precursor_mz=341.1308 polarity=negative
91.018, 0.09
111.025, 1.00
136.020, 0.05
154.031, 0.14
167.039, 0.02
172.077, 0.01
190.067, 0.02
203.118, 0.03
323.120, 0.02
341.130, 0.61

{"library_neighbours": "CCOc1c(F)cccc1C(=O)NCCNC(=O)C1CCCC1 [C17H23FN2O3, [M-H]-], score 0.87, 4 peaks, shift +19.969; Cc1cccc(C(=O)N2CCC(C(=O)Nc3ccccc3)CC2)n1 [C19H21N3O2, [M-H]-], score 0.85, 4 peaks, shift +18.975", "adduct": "[M-H]-", "formula": "C19H19FN2O3", "precursor_ion": "C19H18FN2O3-", "fragments": "154.031 C7H5FNO2-; 111.025 C6H4FO-; 91.018 C6H3O-", "groups": "amide, lactam, phenol, benzene ring, aryl fluoride", "smiles": "c1ccccc1CN1CC(CNC(=O)c2ccc(F)cc2O)CC1=O", "name": "N-[(1-benzyl-5-oxopyrrolidin-3-yl)methyl]-4-fluoro-2-hydroxybenzamide", "instrument": "Bruker timsTOF Pro 2", "collision_energy": "40 eV", "ccs": "193.1"}
